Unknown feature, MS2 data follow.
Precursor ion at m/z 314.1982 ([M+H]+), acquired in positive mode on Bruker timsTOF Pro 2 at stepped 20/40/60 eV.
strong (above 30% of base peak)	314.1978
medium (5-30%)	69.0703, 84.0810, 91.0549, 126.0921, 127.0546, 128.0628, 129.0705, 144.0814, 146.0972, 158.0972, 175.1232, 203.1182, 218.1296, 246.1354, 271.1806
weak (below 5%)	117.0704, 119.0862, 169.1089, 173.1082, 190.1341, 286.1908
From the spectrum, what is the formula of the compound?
C17H23N5O
Inferred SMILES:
CC(NC(=O)Cn1nnnc1CCCc1ccccc1)C1CC1
